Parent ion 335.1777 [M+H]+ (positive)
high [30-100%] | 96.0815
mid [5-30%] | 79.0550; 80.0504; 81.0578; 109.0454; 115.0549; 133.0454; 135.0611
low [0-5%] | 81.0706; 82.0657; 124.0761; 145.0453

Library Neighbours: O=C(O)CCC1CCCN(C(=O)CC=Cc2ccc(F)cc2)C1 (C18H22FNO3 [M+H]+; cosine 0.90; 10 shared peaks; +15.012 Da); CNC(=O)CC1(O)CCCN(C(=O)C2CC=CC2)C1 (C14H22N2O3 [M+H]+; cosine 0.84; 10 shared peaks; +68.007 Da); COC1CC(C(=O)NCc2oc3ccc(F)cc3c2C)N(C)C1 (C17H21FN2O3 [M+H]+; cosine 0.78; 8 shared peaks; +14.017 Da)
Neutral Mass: 334.1693
Formula: C18H23FN2O3
Fragments: 145.0453 C10H6F+, 135.0611 C9H8F+, 133.0454 C9H6F+, 124.0761 C7H10NO+, 109.0454 C7H6F+, 96.0815 C6H10N+, 81.0706 C6H9+, 81.0578 C5H7N+
Groups: amide; alcohol; benzene ring; piperidine; aryl fluoride
Smiles: CNC(=O)CC1(O)CCCN(C(=O)CC=Cc2ccc(F)cc2)C1
Instrument: Bruker timsTOF Pro 2
Collision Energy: 60 eV
Ccs: 182.1
